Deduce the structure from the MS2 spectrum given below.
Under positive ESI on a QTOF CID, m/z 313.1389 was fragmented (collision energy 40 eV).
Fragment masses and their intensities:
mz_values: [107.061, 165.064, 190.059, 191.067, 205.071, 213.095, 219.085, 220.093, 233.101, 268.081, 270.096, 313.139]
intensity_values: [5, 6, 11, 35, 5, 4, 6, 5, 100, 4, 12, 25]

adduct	[M+H]+
precursor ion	C13H16F3N6+
formula	C13H15F3N6
groups	aniline nitrogen, pyrimidine, trifluoromethyl
smiles	CN(C)c1cc(C(F)(F)F)nc(N(C)Cc2ncccn2)n1
